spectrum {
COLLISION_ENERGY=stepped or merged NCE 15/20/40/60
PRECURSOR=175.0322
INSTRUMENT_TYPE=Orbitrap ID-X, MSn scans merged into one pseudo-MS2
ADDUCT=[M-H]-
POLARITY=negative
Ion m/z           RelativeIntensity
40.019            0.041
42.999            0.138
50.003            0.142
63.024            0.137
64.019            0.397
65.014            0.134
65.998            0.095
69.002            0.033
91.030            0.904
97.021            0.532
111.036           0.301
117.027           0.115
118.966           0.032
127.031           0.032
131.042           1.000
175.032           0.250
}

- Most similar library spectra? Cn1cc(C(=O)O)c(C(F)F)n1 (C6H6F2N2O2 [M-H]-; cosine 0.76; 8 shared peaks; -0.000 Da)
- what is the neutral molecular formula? C6H6F2N2O2
- Precursor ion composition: C6H5F2N2O2-
- Fragment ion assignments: 131.042 C5H5F2N2-; 111.036 C5H4FN2-; 97.021 C4H2FN2-; 91.030 C5H3N2-; 64.019 C4H2N-
- Structure, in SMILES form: Cn1ncc(C(=O)O)c1C(F)F
- Which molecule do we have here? 5-(difluoromethyl)-1-methyl-1H-pyrazole-4-carboxylic acid
